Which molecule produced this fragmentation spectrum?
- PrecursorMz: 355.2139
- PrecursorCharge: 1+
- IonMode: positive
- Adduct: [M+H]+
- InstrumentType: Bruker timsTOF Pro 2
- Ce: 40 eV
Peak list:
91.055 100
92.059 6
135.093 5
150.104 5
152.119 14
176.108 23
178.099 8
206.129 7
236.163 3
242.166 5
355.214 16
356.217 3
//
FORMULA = C20H26N4O2
NAME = 4-benzyl-2-[4-(1H-pyrazol-5-yl)piperidine-1-carbonyl]morpholine
SMILES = O1CCN(Cc2ccccc2)CC1C(=O)N1CCC(c2ccn[nH]2)CC1
